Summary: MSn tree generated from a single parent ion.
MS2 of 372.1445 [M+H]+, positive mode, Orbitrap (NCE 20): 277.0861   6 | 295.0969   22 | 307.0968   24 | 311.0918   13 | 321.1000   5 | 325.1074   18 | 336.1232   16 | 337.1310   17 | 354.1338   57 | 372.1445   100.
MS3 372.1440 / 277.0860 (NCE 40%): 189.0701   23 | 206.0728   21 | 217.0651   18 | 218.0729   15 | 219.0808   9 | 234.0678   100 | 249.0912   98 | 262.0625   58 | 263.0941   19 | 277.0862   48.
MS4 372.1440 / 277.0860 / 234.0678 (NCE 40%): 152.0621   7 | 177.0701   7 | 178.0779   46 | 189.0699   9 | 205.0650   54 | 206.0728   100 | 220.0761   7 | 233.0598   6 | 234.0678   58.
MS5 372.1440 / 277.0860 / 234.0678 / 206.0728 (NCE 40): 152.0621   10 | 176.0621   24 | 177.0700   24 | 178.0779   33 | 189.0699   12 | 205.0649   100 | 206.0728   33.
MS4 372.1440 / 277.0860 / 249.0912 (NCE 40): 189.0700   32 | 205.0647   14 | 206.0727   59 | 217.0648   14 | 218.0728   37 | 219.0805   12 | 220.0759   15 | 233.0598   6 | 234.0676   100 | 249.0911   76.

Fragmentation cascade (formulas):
C20H22NO6+, minus C2H9NO3 gives C18H13O3+, minus C2H3O gives C16H10O2+, minus CO gives C15H10O+
C20H22NO6+, minus C2H9NO3 gives C18H13O3+, minus CO gives C17H13O2+
1. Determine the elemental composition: C20H21NO6
2. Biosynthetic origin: Alkaloids; Tyrosine alkaloids; Isoquinoline alkaloids
3. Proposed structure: COc1cc2c(cc1O)C1(Cc3ccc4c(c3C1O)OCO4)[N+](C)([O-])CC2
4. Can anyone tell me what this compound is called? Fumaritine N-oxide
